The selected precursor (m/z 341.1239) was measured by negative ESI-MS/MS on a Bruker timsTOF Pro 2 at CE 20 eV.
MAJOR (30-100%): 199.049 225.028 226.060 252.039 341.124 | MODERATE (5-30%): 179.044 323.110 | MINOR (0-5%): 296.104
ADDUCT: [M-H]-
CANDIDATE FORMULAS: C15H17F3N4O2 (+2.4 ppm), C10H24ClN6O3P (-7.1 ppm), C11H24Cl2N6O2 (-7.6 ppm), C14H23N4O2PS (+9.5 ppm); 67 CHNOPSFCl formulas within 10 ppm
FORMULA: C15H17F3N4O2
NEUTRAL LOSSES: H2O (water) to 323.110, CH3NO (formamide (or NH3 + CO)) to 296.104
NAME: 3-(1-hydroxypropan-2-yl)-3-methyl-1-{1-[4-(trifluoromethyl)phenyl]-1H-pyrazol-4-yl}urea
SMILES: CC(CO)N(C)C(=O)Nc1cnn(-c2ccc(C(F)(F)F)cc2)c1
